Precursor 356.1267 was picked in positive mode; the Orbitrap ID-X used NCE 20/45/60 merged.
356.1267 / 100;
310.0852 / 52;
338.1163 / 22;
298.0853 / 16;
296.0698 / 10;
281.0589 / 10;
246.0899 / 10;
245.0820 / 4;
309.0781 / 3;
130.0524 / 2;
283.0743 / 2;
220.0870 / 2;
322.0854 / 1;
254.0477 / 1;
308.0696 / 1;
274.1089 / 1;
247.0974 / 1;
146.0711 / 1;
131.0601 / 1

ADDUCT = [M+H]+
CANDIDATE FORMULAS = C10H22ClN7O3S (+0.2 ppm), C18H26ClNS2 (-0.3 ppm), C14H23ClFNO6 (-1.0 ppm), C18H18ClN5O (-1.6 ppm), C14H27FNO2PS2 (-3.0 ppm); 39 CHNOPSFCl formulas within 5 ppm
FORMULA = C18H18ClN5O
FRAGMENTS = 338.1163 C18H17ClN5+; 310.0852 C16H13ClN5+; 298.0853 C15H13ClN5+; 296.0698 C15H11ClN5+; 281.0589 C15H10ClN4+; 245.0820 C15H9N4+
NEUTRAL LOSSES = H2O (water) to 338.1163
GROUPS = alcohol; aniline nitrogen; benzene ring; pyridine; pyrimidine; aryl chloride
SMILES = OCCCNc1cc(-c2ccnc(Nc3cccc(Cl)c3)n2)ccn1
